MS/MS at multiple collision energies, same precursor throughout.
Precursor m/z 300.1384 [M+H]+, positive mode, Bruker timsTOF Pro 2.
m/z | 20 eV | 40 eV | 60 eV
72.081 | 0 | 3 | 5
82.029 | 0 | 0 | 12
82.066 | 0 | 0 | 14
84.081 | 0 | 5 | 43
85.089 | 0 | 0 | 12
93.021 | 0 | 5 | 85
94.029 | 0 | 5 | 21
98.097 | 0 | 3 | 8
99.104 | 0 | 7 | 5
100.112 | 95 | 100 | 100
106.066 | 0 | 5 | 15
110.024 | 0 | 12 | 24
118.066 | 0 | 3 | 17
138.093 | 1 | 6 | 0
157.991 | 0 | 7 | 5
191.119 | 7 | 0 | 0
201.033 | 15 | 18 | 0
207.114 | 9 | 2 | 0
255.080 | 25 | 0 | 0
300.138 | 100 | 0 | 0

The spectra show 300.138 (C13H22N3O3S+) as the strongest signal at low energy, with 100.112 (C6H14N+) taking its place at high energy.
Question: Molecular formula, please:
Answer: C13H21N3O3S
Question: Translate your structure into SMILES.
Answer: C=C(C)CN(CC)C(=O)c1cc(S(=O)(=O)N(C)C)c[nH]1
Question: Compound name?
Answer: 4-(dimethylsulfamoyl)-N-ethyl-N-(2-methylprop-2-en-1-yl)-1H-pyrrole-2-carboxamide
